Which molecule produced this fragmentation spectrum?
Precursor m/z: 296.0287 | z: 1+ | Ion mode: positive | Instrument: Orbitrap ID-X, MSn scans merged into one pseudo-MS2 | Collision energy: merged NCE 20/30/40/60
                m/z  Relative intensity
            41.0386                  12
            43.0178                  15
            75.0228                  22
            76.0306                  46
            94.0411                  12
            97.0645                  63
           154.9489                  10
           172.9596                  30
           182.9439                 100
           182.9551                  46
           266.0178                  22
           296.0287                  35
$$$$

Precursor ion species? [M+H-H2O]+
Neutral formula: C13H16BrNO3
Elucidated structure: O=C(NCC1(O)CCOCC1)c1cccc(Br)c1
